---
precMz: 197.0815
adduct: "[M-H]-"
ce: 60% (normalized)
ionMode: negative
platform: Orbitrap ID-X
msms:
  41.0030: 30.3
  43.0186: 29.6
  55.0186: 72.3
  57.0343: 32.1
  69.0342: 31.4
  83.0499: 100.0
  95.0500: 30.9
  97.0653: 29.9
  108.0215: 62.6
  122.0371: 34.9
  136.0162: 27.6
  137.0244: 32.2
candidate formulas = C8H16F2OS (-1.1 ppm), C5H15ClN4O2 (+2.1 ppm), C10H14O4 (-2.2 ppm), C11H15FS (+4.7 ppm)
formula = C10H14O4
fragments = 122.0371 C7H6O2-; 108.0215 C6H4O2-; 83.0499 C5H7O-; 57.0343 C3H5O-; 55.0186 C3H3O-
class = Lipids and lipid-like molecules > Fatty Acyls > Fatty acids and conjugates
name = 5-(4-methyl-5-oxo-2H-furan-3-yl)pentanoic acid
smiles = CC1=C(CCCCC(=O)O)COC1=O
